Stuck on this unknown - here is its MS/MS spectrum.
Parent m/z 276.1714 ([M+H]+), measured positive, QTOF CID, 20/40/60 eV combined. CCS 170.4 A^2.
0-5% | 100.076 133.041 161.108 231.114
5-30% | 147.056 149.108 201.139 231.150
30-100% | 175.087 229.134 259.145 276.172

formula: C15H21N3O2
smiles: C1CCc2ncc(NC(=O)C3(N)CCOCC3)cc2C1
